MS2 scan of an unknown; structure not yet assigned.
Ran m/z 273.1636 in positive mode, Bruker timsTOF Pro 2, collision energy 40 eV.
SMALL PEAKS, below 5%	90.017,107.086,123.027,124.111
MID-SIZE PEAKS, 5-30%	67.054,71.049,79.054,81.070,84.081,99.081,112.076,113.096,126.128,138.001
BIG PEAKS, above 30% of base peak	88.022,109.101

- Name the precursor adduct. [M+H]+
- MolecularFormula: C13H24N2O2S
- Annotation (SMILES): CCC1(CC)C(NC(=O)C2CSCN2)CC1OC
